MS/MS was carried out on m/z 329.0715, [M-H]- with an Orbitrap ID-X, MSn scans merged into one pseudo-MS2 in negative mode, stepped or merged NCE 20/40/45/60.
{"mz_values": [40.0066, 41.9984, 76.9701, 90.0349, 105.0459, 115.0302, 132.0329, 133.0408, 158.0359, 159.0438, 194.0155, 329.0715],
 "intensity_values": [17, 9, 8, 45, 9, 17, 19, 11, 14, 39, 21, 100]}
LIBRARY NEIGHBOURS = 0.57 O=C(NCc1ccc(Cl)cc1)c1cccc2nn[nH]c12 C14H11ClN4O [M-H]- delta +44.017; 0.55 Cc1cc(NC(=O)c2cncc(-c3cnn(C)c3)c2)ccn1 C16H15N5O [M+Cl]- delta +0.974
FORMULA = C15H14N4O3S
GROUPS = aniline nitrogen, sulfonamide, benzene ring, pyridine
SMILES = CS(=O)(=O)Nc1ccc(-c2nc(Cc3cccnc3)no2)cc1
